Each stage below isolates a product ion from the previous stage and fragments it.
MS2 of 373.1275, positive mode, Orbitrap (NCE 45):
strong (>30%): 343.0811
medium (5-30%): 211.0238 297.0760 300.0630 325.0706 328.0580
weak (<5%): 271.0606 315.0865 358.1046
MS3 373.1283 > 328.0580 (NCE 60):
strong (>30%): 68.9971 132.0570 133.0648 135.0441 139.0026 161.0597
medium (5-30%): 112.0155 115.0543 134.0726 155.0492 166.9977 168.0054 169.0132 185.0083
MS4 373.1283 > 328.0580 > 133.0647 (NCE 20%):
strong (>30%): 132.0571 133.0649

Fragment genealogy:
C20H21O7+ -(C3H9)-> C17H12O7+
Question: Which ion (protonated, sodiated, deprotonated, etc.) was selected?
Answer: [M+H]+
Question: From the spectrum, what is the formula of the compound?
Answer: C20H20O7
Question: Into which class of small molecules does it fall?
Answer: Phenylpropanoids and polyketides > Flavonoids > O-methylated flavonoids
Question: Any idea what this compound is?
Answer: Tangeretin
Question: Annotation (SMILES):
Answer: c1(OC)c(OC)c(OC)c(OC)c2oc(-c3ccc(OC)cc3)cc(=O)c12
